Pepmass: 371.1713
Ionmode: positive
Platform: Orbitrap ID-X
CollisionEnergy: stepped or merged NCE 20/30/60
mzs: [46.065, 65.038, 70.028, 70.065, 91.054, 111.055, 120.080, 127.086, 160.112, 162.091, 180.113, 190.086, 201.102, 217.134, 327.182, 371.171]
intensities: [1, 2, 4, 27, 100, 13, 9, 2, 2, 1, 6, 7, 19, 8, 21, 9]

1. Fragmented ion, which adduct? [M+H]+
2. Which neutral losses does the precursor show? CO2 (carbon dioxide) to 327.182
3. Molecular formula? C19H22N4O4
4. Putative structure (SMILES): Cc1nccc(OC2CCN(C(=O)CNC(=O)OCc3ccccc3)C2)n1
